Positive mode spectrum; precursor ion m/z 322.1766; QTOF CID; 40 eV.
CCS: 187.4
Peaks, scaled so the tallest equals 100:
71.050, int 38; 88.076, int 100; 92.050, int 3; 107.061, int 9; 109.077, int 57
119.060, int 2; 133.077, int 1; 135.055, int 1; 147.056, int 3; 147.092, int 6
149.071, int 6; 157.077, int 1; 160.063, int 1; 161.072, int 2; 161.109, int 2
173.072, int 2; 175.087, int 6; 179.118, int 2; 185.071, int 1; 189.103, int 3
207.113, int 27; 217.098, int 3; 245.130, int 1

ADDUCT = [M+H]+
FORMULA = C16H23N3O4
SMILES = COC(C)C(N)C(=O)Nc1ccc(NC(=O)C2CCCO2)cc1
NAME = N-{4-[(2S,3R)-2-amino-3-methoxybutanamido]phenyl}oxolane-2-carboxamide
